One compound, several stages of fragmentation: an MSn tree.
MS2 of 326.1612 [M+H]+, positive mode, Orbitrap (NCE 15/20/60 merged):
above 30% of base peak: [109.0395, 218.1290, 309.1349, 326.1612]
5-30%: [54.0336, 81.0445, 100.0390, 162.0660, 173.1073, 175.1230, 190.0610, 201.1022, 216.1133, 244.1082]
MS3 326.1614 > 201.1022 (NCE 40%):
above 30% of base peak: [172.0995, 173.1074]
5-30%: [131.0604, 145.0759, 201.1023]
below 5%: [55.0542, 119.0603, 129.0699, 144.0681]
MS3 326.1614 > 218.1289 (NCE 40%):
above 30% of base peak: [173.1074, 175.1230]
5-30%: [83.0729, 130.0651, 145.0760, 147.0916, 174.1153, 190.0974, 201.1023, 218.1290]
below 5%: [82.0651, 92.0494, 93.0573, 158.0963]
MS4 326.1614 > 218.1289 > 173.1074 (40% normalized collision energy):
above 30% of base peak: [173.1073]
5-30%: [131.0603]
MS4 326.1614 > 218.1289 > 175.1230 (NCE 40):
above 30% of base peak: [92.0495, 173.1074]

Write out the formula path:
C17H20N5O2+ -(C5H7N3O)-> C12H13N2O+
C17H20N5O2+ -(C5H4N2O)-> C12H16N3O+ -(CH3NO)-> C11H13N2+
C17H20N5O2+ -(C5H4N2O)-> C12H16N3O+ -(CHNO)-> C11H15N2+
{"formula": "C17H19N5O2", "smiles": "NC(=O)c1ccc(N2CCCCC2)c(NC(=O)c2ccnnc2)c1"}
